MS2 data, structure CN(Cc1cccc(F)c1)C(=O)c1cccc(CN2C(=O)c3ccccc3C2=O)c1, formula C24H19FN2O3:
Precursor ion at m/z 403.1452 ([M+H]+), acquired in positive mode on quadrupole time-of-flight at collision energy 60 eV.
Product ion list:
[
83.0294 : 13
89.0390 : 3
91.0546 : 8
102.0343 : 2
105.0339 : 2
109.0455 : 100
119.0500 : 4
130.0294 : 18
133.0293 : 5
160.0404 : 7
236.0707 : 6
277.0970 : 5
]
